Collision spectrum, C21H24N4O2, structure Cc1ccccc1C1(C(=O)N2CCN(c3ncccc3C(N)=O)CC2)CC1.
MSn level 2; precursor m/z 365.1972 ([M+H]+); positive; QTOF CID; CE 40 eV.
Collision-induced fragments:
# m/e;intensity
91.0557;19.0
115.0554;2.5
116.0629;5.2
129.0708;6.2
131.0865;100.0
